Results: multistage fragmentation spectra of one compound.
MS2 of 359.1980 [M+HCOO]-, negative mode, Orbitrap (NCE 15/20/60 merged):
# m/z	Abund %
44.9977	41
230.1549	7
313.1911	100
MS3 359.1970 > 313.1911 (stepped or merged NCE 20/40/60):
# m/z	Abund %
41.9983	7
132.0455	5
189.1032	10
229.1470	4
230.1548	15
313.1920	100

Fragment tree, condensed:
C20H27N2O4- -(CH2O2)-> C19H25N2O2-
Based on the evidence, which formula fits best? C19H26N2O2. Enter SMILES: O=C(CCC1CCCC1)Nc1ccc(CC(=O)NC2CC2)cc1.
